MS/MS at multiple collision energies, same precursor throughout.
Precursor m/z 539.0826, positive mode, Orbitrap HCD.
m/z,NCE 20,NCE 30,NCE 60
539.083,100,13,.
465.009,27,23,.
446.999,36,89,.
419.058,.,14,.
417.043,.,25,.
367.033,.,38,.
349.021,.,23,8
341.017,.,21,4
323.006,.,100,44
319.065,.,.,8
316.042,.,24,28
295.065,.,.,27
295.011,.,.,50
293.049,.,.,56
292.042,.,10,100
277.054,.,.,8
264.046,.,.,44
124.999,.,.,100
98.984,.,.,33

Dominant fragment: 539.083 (C21H24N4O7PS2+) at low energy, 124.999 (C2H6O4P+) at high energy.
Adduct	[M+H]+
Fragments	465.009 C17H14N4O6PS2+, 446.999 C17H12N4O5PS2+, 419.058 C17H16N4O5PS+, 417.043 C17H14N4O5PS+, 349.021 C17H9N4OS2+, 295.011 C14H7N4S2+, 293.049 C15H9N4OS+, 124.999 C2H6O4P+
Formula	C21H23N4O7PS2
Class	Benzodiazines
Smiles	OP(=O)(O)OCCOc1cc2ncnc(Nc3ccc4scnc4c3)c2cc1S(=O)(=O)C(C)(C)C
